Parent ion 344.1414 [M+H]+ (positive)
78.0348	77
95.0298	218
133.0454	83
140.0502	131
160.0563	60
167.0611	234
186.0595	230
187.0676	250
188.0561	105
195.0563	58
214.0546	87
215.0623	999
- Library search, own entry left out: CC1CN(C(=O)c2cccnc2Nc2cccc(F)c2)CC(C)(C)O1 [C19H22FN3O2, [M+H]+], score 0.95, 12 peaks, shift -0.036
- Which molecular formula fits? C18H18FN3O3
- Label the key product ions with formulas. 215.0623 C12H8FN2O+; 187.0676 C11H8FN2+; 186.0595 C11H7FN2+
- Best-matching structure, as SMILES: O=C(O)C1CCN(C(=O)c2cccnc2Nc2cccc(F)c2)CC1
- Instrument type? Bruker timsTOF Pro 2
- CE: 60 eV
- CCS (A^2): 182.3
